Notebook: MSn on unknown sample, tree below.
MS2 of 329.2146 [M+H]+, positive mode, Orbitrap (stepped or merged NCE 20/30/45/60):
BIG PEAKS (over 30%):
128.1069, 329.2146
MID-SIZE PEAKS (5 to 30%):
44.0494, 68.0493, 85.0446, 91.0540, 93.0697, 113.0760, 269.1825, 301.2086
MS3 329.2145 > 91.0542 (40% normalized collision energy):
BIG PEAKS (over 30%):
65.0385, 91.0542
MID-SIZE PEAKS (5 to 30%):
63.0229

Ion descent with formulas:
C16H27F2N4O+ -(C9H20F2N4O)-> C7H7+
1. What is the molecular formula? C16H26F2N4O
2. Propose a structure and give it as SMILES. COC1CCN(Cc2cn(CCC3CCCC3(F)F)nn2)CC1
